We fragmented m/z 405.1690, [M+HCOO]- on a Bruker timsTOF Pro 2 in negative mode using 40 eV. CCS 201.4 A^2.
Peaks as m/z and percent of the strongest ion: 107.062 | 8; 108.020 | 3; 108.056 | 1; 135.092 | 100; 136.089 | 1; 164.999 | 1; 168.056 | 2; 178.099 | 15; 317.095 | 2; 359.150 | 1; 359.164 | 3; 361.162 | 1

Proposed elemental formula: C19H25ClN4O. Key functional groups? amide, tertiary amine, benzene ring, pyrazole, aryl chloride. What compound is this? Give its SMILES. CN(C)C(CNC(=O)Cc1n[nH]c2c1CCCC2)c1ccccc1Cl.
